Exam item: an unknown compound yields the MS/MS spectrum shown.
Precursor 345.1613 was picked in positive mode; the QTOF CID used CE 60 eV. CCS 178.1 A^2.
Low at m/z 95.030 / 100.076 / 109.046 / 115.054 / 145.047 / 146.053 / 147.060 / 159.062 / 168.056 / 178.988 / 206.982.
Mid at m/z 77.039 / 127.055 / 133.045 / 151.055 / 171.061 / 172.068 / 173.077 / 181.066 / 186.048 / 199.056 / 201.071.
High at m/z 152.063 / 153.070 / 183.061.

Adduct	[M+H]+
Formula	C19H21FN2O3
Smiles	O=C(C)NC(C)(C)C(=O)NCc1ccccc1Oc1ccccc1F
